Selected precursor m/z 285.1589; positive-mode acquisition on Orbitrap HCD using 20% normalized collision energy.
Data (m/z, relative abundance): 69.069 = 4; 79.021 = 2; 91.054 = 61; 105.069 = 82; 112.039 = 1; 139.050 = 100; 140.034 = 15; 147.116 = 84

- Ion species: [M+H]+
- Fragment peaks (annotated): 147.116 C11H15+; 139.050 C6H7N2O2+; 91.054 C7H7+; 69.069 C5H9+
- Which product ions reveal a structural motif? 91.054 = benzyl/tropylium
- What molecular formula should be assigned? C17H20N2O2
- RDB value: 9
- Candidate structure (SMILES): CC(C)(C)C(NC(=O)c1cccc(=O)[nH]1)c1ccccc1
- Annotated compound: N-(2,2-dimethyl-1-phenylpropyl)-6-oxo-1,6-dihydropyridine-2-carboxamide
